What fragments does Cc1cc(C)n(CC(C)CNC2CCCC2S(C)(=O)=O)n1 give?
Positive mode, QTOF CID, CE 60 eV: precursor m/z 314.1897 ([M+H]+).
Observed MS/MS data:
68.0492|7 "C4H6N+"
79.0543|8 "C6H7+"
80.0495|3 "C5H6N+"
82.0650|7 "C5H8N+"
95.0607|6 "C5H7N2+"
97.0762|24 "C5H9N2+"
109.0763|100 "C6H9N2+"
135.0921|4 "C8H11N2+"
151.1235|76 "C9H15N2+"
Ion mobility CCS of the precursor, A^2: 167.9
